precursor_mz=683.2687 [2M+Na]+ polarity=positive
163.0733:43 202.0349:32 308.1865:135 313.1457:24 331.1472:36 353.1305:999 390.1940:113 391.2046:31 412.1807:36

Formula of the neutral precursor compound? C18H22N2O2S
What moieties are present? amide, alcohol, benzene ring, thiazole
What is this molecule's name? {1-[4-(2-methyl-1,3-thiazol-4-yl)benzoyl]azepan-2-yl}methanol
Putative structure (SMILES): Cc1nc(-c2ccc(C(=O)N3CCCCCC3CO)cc2)cs1
Instrument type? Bruker timsTOF Pro 2
Energy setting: 20/40/60 eV combined
CCS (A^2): 268.3
